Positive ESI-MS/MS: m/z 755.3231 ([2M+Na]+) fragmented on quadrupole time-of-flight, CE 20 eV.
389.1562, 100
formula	C18H21F3N4O
fragments	389.1562 C18H21F3N4NaO+
